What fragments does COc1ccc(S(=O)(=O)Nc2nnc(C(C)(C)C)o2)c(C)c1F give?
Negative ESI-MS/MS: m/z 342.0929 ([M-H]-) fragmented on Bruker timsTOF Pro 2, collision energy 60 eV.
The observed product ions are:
m_z = np.array([87.973,89.040,91.055,93.034,103.969,104.027,119.050,124.033,139.058,140.028,149.028,158.992,163.031,164.040,228.001,243.026])
int = np.array([4,11,11,2,2,11,28,26,22,10,3,4,5,100,71,3])
